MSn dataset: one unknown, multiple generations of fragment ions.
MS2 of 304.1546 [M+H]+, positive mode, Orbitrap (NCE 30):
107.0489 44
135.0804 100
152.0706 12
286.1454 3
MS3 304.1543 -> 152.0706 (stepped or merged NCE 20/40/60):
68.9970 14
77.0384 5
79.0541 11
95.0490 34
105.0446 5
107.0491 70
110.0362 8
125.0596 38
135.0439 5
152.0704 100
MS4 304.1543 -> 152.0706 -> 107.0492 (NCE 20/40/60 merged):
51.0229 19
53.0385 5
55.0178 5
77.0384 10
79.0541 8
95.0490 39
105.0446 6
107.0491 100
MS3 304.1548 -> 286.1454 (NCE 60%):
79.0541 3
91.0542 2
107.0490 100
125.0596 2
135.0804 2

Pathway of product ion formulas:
C17H22NO4+ -(C9H12O2)-> C8H10NO2+ -(CH3NO)-> C7H7O+
C17H22NO4+ -(H2O)-> C17H20NO3+
1. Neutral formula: C17H21NO4
2. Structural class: Phenethylamines
3. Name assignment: fenoterol
4. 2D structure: OC(CNC(C)Cc1ccc(O)cc1)c1cc(O)cc(O)c1
